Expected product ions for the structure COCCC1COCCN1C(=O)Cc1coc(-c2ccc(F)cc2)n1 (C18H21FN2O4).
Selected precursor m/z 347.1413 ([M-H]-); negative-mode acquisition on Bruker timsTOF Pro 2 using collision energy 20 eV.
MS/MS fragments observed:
82.0673 <7> [C5H8N-]
176.0512 <68> [C10H7FNO-]
176.0586 <18> [C9H8N2O2-]
202.0267 <5>
202.0321 <15> [C11H5FNO2-]
202.0387 <4>
202.0675 <5>
226.1090 <6>
241.1190 <8> [C11H17N2O4-]
257.1082 <3>
316.1171 <6>
347.1428 <100> [C18H20FN2O4-]
Ion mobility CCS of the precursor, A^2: 182.9
